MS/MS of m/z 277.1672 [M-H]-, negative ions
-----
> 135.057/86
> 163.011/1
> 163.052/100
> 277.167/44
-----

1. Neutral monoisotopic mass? 278.1743
2. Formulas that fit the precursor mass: C14H22N4O2 (+0.7 ppm), C9H23ClN8 (+3.8 ppm), C12H27N2O3P (-5.2 ppm), C13H27ClN2O2 (-5.9 ppm); 8 CHNOPSFCl formulas within 10 ppm
3. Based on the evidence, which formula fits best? C14H22N4O2
4. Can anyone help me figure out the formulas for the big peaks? 163.052 C8H7N2O2-; 135.057 C7H7N2O-
5. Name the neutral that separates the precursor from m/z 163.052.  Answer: C6H14N2
6. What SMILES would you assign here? O=c1[nH]c(C)nc(C)c1CC(=O)N1CC(C)NC(C)C1
7. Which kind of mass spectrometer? Bruker timsTOF Pro 2
8. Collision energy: 20/40/60 eV combined
